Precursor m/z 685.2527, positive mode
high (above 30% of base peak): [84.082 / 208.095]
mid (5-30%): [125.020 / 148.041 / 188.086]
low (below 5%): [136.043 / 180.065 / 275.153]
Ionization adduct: [2M+H]+. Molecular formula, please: C13H21F3N2O3S. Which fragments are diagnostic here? 84.082 = tetrahydropyridinium (piperidine type). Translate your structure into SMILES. O=C(CCC(F)(F)F)N1CCC(S(=O)(=O)N2CCCC2)CC1. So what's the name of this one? 4,4,4-trifluoro-1-[4-(pyrrolidine-1-sulfonyl)piperidin-1-yl]butan-1-one. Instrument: Bruker timsTOF Pro 2. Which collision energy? 60 eV. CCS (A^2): 245.7.
